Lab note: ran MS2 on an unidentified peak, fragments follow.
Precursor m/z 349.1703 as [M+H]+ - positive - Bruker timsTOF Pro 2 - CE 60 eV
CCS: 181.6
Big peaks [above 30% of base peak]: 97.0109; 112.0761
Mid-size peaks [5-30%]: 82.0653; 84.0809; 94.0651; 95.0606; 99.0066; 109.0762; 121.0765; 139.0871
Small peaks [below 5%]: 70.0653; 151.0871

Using [M+H]+, the arithmetic 349.1703 - 1.0073 gives 348.1630 Da for M.
Elemental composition C17H24N4O2S (+2.9 ppm, RDBE 8), picked from 55 formulas within 10 ppm.
Annotated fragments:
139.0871 C7H11N2O+, loss of C10H14N2OS
121.0765 C7H9N2+, loss of C10H16N2O2S
112.0761 C6H10NO+, loss of C11H15N3OS
109.0762 C6H9N2+, loss of C11H16N2O2S
97.0109 C5H5S+, loss of C12H20N4O2
95.0606 C5H7N2+, loss of C12H18N2O2S
84.0809 C5H10N+, loss of C12H15N3O2S
Putative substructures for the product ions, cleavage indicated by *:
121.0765 *CC(*)Cn1cc(C)cn1
112.0761 *CC1CN(C*)CCO1
109.0762 *C(*)Cn1cc(C)cn1
97.0109 *Cc1cccs1
Structure: Cc1cnn(CC2CN(CC(=O)N(C)Cc3cccs3)CCO2)c1 (C17H24N4O2S).
